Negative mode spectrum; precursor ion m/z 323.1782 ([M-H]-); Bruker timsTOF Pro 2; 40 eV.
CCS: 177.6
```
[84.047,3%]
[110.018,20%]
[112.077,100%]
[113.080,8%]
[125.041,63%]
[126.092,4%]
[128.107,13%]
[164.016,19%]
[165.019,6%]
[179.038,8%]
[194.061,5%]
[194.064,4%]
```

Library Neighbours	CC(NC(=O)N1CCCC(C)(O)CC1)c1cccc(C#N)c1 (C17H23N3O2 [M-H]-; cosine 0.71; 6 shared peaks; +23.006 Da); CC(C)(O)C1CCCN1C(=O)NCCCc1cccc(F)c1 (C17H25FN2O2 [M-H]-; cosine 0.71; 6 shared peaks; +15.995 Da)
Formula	C17H25FN2O3
Precursor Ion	C17H24FN2O3-
Fragments	194.064 C10H9FNO2-; 128.107 C7H14NO-; 126.092 C7H12NO-; 125.041 C7H6FO-; 112.077 C6H10NO-; 110.018 C6H3FO-; 84.047 C4H6NO-
Groups	alcohol, methoxy, urea, benzene ring, pyrrolidine, aryl fluoride
Smiles	COc1cc(C(C)NC(=O)N2CCCC2C(C)(C)O)ccc1F
